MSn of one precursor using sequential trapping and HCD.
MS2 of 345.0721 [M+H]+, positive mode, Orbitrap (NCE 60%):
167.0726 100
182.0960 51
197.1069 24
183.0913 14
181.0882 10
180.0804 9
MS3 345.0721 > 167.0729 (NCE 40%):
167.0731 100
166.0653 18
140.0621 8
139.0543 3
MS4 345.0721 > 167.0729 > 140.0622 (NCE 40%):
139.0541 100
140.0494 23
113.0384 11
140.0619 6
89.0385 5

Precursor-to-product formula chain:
C17H17N2O2S2+ -(C5H8NO2S2)-> C12H9N+ -(CHN)-> C11H8+
Formula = C17H16N2O2S2
Name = N-{[2-(3-METHYLPHENYL)PYRIDIN-3-YL]METHYL}THIOPHENE-2-SULFONAMIDE
Smiles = Cc1cccc(-c2ncccc2CNS(=O)(=O)c2cccs2)c1
